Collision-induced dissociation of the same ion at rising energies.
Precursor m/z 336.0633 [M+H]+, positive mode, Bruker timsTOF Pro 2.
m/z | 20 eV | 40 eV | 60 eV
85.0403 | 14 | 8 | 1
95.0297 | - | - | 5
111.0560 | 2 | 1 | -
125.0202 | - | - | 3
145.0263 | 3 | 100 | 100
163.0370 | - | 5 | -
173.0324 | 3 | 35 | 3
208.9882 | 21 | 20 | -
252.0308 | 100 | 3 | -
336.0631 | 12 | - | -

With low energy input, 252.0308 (C9H9F3NO2S+) is the prominent product ion; with high energy input, 145.0263 (C7H4F3+) is.
1. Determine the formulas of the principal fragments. 252.0308 C9H9F3NO2S+; 208.9882 C7H4F3O2S+; 145.0263 C7H4F3+; 85.0403 C3H5N2O+
2. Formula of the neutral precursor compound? C12H12F3N3O3S
3. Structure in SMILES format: Cc1noc(C(C)NS(=O)(=O)c2cccc(C(F)(F)F)c2)n1
